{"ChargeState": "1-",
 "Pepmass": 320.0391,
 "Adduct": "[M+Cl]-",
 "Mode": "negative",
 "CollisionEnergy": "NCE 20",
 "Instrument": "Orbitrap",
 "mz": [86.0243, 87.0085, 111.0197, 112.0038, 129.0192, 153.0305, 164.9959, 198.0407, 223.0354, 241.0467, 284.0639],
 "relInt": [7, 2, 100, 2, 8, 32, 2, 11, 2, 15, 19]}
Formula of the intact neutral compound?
C9H11N5O6
Which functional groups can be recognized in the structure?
alcohol, pyrimidine
Report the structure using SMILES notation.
C1(n2ccc(=O)[nH]c2=O)OC(CO)(N=[N+]=[N-])C(O)C1O
